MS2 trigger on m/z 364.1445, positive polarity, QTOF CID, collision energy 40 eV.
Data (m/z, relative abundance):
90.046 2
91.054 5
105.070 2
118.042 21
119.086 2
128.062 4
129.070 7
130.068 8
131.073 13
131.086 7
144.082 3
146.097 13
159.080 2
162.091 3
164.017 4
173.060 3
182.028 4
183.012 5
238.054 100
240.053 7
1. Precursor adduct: [M+H]+
2. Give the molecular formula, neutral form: C16H21N5O3S
3. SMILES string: c1cc(C)c(C(=O)N(C)Cc2nncn2C)cc1S(=O)(=O)NC1CC1
4. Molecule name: 5-(cyclopropylsulfamoyl)-N,2-dimethyl-N-[(4-methyl-4H-1,2,4-triazol-3-yl)methyl]benzamide
